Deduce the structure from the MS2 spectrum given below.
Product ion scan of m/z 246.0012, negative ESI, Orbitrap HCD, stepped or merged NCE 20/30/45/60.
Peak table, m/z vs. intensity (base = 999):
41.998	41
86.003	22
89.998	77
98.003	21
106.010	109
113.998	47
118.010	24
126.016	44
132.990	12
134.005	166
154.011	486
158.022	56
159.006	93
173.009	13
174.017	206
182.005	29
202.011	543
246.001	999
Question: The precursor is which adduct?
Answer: [M-H]-
Question: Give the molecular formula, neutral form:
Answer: C9H4F3NO4
Question: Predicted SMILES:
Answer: O=C(O)c1cc2c(C(F)(F)F)cc(=O)[nH]c2o1
